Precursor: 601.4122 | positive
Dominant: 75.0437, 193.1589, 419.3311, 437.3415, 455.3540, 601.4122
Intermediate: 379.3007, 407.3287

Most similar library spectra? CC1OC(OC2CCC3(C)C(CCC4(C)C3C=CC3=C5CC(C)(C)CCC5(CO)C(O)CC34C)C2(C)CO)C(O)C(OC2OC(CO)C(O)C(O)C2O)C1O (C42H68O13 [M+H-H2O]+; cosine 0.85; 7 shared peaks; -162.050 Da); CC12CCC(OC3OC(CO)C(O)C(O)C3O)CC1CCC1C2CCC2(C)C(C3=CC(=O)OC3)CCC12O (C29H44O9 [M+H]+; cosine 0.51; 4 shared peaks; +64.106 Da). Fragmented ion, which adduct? [M+H-H2O]+. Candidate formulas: C29H56ClFN8O3 (+1.1 ppm), C29H59ClN8O2S (-2.5 ppm), C36H58O8 (+3.8 ppm), C28H57F3N4O7 (-4.0 ppm), C35H64Cl2O4 (-4.3 ppm); 99 CHNOPSFCl formulas within 5 ppm. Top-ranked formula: C36H58O8. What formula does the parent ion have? C36H57O7+. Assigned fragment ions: 455.3540 C30H47O3+; 437.3415 C30H45O2+; 419.3311 C30H43O+; 193.1589 C13H21O+; 75.0437 C3H7O2+. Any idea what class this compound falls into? Lipids and lipid-like molecules > Prenol lipids. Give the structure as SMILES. C1=CC23OCC4(CCC(C)(C)CC42)C(O)CC3(C)C2(C)CCC3C(C)(CO)C(OC4OC(C)C(O)C(O)C4O)CCC3(C)C12. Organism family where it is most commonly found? Apiaceae. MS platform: Orbitrap ID-X. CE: NCE 20.
